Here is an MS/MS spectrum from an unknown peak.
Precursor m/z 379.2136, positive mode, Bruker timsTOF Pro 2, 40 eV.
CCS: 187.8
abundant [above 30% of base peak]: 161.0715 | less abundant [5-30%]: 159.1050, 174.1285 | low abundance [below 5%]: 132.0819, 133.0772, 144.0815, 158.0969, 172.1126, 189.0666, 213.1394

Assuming [M+H]+, subtracting the adduct gives 379.2136 - 1.0073 = 378.2063 Da for the neutral.
52 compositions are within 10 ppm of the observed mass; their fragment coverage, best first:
C19H27FN4O3 -1.0 ppm, 100%
C22H26N4O2 +2.0 ppm, 100%
C20H31N2O3P -2.4 ppm, 100%
C21H31ClN2O2 -2.9 ppm, 100%
Rather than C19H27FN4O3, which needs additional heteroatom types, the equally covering C22H26N4O2 is selected (+2.0 ppm, RDBE 12).
Proposed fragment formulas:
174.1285 C12H16N+, loss of C10H11N3O2
161.0715 C9H9N2O+, loss of C13H18N2O
159.1050 C11H13N+, loss of C11H14N3O2
133.0772 C8H9N2+, loss of C14H18N2O2
Annotation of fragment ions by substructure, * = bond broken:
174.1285 *CCCC(*)c1cccc(N(C)C)c1
161.0715 *Cn1c(=O)n(C)c2ccccc21
159.1050 *CCC(*)c1cccc(N(C)C)c1
Answer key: 1-(2-{2-[3-(dimethylamino)phenyl]pyrrolidin-1-yl}-2-oxoethyl)-3-methyl-2,3-dihydro-1H-1,3-benzodiazol-2-one (C22H26N4O2); SMILES CN(C)c1cccc(C2CCCN2C(=O)Cn2c(=O)n(C)c3ccccc32)c1
